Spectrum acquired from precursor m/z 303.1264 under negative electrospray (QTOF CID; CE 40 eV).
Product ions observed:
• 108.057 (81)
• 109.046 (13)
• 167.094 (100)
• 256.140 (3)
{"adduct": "[M-H]-", "neutral_mass": "304.1336", "candidate_formulas": "C15H17FN4O2 (+0.4 ppm), C14H21FO6 (+4.8 ppm), C11H23ClF2N2O3 (-9.4 ppm); 36 CHNOPSFCl formulas within 10 ppm", "formula": "C15H17FN4O2", "fragments": "167.094 C7H11N4O-, 109.046 C7H6F-, 108.057 C5H6N3-", "smiles": "O=C(Cc1ccccc1F)NCC1CCC(c2ncn[nH]2)O1"}
